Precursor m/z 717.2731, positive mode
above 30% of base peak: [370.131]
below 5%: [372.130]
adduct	[2M+Na]+
neutral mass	347.1416
formula	C16H21N5O2S
instrument	Bruker timsTOF Pro 2
collision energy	20/40/60 eV combined
ccs	261.6
